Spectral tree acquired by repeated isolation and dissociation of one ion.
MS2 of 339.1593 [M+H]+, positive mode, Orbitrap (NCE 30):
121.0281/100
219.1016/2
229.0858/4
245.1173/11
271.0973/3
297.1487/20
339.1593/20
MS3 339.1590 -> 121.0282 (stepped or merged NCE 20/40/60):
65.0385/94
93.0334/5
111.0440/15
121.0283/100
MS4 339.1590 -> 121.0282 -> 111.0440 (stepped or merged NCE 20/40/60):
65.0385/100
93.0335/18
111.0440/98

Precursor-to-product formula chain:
C21H23O4+ -(C14H18O2)-> C7H5O2+
FORMULA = C21H22O4
NP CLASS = Shikimates and Phenylpropanoids; Flavonoids; Chalcones
SMILES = O=C(C=Cc1cc(C(C)C(=C)C)c(O)cc1OC)c1ccc(O)cc1
NAME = Licochalcone E
MAIN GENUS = Glycyrrhiza
